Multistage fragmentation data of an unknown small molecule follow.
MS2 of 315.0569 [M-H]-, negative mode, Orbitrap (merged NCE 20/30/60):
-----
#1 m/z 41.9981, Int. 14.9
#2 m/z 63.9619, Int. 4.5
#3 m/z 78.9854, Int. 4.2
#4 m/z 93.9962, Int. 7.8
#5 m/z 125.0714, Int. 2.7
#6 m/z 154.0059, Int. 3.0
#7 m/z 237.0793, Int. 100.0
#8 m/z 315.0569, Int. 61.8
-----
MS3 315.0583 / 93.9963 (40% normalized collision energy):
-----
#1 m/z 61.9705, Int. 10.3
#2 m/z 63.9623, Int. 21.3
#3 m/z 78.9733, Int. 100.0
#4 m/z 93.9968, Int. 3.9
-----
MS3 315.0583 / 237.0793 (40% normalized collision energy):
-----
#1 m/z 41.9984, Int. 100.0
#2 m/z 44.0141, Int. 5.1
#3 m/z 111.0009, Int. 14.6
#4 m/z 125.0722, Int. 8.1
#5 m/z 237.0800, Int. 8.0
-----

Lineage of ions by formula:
C13H16ClN2O3S-, minus C12H12ClNO gives CH4NO2S-
C13H16ClN2O3S-, minus CH2O2S gives C12H14ClN2O-
Formula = C13H17ClN2O3S
Smiles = CS(=O)(=O)N1CCCC(NC(=O)c2cccc(Cl)c2)C1
